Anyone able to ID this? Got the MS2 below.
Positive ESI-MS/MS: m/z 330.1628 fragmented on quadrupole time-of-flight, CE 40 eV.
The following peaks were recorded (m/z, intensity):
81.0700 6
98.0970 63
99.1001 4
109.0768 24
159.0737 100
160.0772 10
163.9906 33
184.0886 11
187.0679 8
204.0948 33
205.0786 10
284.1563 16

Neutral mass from [M+H]+: 330.1628 - 1.0073 = 329.1555 Da.
We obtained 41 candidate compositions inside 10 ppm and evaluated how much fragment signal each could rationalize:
C16H25FNO3P -0.3 ppm, 99%
C15H21F2N3O3 +1.3 ppm, 99%
C10H19N9O4 -1.4 ppm, 88%
C13H23F4N3S +2.0 ppm, 90%
C9H22F2N7O2P +4.4 ppm, 86%
Parsimony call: C15H21F2N3O3 (+1.3 ppm, RDBE 6) beats C16H25FNO3P, which covers the fragments equally but needs more heteroatom kinds.
Going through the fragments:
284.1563 C14H20F2N3O+, loss of formic acid (or H2O + CO) (CH2O2)
204.0948 C8H12F2N3O+, loss of C7H10O2
187.0679 C8H9F2N2O+, loss of C7H13NO2
184.0886 C8H11FN3O+, loss of C7H11FO2
159.0737 C7H9F2N2+, loss of C8H13NO3
98.0970 C6H12N+, loss of C9H10F2N2O3
81.0700 C6H9+, loss of C9H13F2N3O3
Substructures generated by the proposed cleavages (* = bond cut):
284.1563 *C1(NC(=O)Cc2c(C)nn(C(F)F)c2C)CCCCC1
204.0948 *NC(=O)Cc1c(C)nn(C(F)F)c1C
187.0679 *C(=O)Cc1c(C)nn(C(F)F)c1C
159.0737 *Cc1c(C)nn(C(F)F)c1C
Spectrum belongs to 1-{2-[1-(difluoromethyl)-3,5-dimethyl-1H-pyrazol-4-yl]acetamido}cyclohexane-1-carboxylic acid (C15H21F2N3O3); structure given as Cc1nn(C(F)F)c(C)c1CC(=O)NC1(C(=O)O)CCCCC1.
